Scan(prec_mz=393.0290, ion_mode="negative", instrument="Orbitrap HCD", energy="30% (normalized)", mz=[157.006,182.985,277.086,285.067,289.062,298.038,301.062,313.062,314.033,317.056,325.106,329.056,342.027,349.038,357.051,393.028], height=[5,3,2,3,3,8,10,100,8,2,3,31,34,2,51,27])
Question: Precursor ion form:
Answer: [M-H]-
Question: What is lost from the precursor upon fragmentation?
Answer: ClH (hydrogen chloride) to 357.051
Question: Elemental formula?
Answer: C19H16Cl2O5
Question: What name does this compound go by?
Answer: Ustin II
Question: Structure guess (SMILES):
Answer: CC=C(C)c1c(Cl)c(O)c(C)c2c1Oc1cc(O)c(Cl)c(C)c1C(=O)O2
